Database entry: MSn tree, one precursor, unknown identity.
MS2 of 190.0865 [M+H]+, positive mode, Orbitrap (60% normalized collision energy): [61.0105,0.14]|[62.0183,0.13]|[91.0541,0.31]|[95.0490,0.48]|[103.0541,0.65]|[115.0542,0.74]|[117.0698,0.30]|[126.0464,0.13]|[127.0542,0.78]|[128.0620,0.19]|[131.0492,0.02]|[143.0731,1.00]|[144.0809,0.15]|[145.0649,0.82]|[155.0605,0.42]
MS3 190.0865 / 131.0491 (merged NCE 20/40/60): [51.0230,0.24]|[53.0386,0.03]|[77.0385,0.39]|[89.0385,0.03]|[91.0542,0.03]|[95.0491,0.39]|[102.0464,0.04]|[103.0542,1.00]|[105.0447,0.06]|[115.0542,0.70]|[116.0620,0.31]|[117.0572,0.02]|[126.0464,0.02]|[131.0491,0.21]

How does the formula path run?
C11H12NO2+, minus C2H5NO gives C9H7O+
Formula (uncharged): C11H11NO2. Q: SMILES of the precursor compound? C#Cc1ccc(CC(N)C(=O)O)cc1.
